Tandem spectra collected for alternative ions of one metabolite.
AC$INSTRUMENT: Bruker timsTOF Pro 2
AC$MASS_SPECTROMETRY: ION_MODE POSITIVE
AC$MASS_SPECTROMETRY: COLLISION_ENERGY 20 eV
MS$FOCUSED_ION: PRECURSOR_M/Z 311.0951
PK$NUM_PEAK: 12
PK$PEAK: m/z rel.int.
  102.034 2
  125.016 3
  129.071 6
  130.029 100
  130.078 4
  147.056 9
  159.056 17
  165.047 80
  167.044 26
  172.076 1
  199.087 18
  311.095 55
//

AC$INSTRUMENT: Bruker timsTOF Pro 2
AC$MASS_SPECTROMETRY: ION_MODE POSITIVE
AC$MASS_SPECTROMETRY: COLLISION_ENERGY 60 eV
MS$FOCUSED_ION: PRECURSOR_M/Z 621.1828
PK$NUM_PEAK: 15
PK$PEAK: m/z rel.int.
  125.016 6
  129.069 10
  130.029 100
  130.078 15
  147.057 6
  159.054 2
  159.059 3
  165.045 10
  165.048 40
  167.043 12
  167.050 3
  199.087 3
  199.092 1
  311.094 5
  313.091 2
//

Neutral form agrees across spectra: 310.0878 from 311.0951 as [M+H]+, 310.0878 from 621.1828 as [2M+H]+.
formula: C18H15ClN2O
fragments: from the [2M+H]+ precursor, 165.048 C10H10Cl+, 165.045 C11H5N2+, 130.078 C10H10+, 130.029 C8H4NO+, 129.069 C10H9+
smiles: N#Cc1cccc(C(=O)N2CCCC2c2ccc(Cl)cc2)c1
